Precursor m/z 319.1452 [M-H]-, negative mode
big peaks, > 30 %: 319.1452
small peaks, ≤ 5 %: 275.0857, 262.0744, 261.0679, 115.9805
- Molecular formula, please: C20H20N2O2
- Structure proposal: CC(C)COc1ccc(C(=O)Nc2cccc3ncccc23)cc1
- What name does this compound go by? 4-isobutoxy-N-(5-quinolinyl)benzamide
- Which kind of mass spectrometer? Orbitrap ID-X
- Energy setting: NCE 20%
